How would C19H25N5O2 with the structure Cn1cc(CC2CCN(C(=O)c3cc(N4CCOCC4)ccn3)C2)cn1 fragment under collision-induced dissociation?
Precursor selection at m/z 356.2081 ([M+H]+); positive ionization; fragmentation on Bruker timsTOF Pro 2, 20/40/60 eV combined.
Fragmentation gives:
(80.050 2) [C5H6N+] / (92.050 5) [C6H6N+] / (95.061 3) [C5H7N2+] / (106.065 2) [C7H8N+] / (107.060 2) [C6H7N2+] / (119.061 4) [C7H7N2+] / (133.077 2) [C8H9N2+] / (135.092 4) [C8H11N2+] / (137.071 2) [C7H9N2O+] / (163.087 77) [C9H11N2O+] / (356.209 100) [C19H26N5O2+].
